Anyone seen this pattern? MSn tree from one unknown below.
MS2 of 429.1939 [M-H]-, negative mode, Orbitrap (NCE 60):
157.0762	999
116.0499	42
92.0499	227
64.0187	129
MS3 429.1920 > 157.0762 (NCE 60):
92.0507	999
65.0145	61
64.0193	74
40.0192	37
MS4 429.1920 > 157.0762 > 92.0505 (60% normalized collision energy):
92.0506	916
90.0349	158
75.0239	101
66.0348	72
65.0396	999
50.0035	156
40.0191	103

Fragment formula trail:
C25H25N4O3- -(C15H16N2O3)-> C10H9N2-
Formula: C25H26N4O3
Smiles: Cc1c(C(O)=C2C(=O)C(=O)N(CCN(C)C)C2c2ccccc2)cnn1-c1ccccc1
